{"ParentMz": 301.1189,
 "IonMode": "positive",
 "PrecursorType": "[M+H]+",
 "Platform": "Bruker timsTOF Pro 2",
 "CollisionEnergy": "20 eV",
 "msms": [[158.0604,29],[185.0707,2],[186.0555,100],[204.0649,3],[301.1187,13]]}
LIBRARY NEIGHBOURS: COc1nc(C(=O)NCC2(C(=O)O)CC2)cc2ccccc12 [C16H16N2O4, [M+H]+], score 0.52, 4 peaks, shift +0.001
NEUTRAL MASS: 300.1110
FORMULA: C16H16N2O4
FRAGMENTS: 186.0555 C11H8NO2+; 158.0604 C10H8NO+
GROUPS: carboxylic acid, amide, benzene ring, pyridine
SMILES: Cc1c(C(=O)NC2CC(C(=O)O)C2)[nH]c(=O)c2ccccc12
